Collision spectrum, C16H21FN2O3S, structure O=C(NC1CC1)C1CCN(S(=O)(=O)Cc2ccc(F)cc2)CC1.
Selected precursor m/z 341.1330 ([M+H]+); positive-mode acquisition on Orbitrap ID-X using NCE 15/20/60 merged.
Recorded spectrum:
5-30%: 112.0213 [C5H6NS+]	203.0525	215.0849 [C9H15N2O2S+]	220.1132	277.1714
above 30% of base peak: 97.0103	109.0445 [C7H6F+]	197.0741 [C9H13N2OS+]
